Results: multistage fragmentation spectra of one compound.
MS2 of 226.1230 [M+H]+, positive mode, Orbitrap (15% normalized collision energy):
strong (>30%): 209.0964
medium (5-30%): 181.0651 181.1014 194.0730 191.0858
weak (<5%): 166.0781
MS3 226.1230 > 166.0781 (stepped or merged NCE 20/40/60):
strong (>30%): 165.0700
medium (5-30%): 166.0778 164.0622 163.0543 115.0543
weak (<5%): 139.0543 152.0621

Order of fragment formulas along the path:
C15H16NO+ -(C2H6NO)-> C13H10+
Q: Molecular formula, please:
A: C15H15NO
Q: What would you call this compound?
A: OG-L002
Q: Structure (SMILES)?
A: NC1CC1c1ccc(-c2cccc(O)c2)cc1
